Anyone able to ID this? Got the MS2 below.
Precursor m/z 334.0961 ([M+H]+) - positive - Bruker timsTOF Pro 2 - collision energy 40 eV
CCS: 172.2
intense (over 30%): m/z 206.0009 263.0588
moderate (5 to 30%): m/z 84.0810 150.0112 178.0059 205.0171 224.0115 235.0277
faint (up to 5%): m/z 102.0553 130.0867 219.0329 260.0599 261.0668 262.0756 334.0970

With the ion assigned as [M+H]+, the free molecule has mass 334.0961 - 1.0073 = 333.0888.
Taking C16H16ClN3O3 from the 76 candidates at 10 ppm (+2.4 ppm error, RDBE 10).
Identify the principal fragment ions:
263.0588 C13H12ClN2O2+, loss of C3H5NO
235.0277 C11H8ClN2O2+, loss of C5H9NO
206.0009 C10H5ClNO2+, loss of C6H12N2O
205.0171 C10H6ClN2O+, loss of C6H11NO2
178.0059 C9H5ClNO+, loss of C7H12N2O2
150.0112 C8H5ClN+, loss of C8H12N2O3
84.0810 C5H10N+, loss of C11H7ClN2O3
So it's CC1C(=O)NCCCN1C(=O)c1coc(-c2ccccc2Cl)n1, which fits C16H16ClN3O3.
